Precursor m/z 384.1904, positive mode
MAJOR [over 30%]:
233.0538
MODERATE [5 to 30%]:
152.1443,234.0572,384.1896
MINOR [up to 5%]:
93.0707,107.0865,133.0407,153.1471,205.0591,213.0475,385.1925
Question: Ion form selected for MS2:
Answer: [M+H]+
Question: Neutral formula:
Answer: C19H24F3N3O2
Question: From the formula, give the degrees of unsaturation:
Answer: 8
Question: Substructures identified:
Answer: urea; pyridine; piperidine; trifluoromethyl
Question: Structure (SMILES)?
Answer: O=C(NCc1ccnc(OCC(F)(F)F)c1)N1CCCC2(CC=CCC2)C1
Question: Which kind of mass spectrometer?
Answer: Bruker timsTOF Pro 2
Question: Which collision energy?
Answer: 40 eV
Question: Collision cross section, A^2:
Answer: 191.8
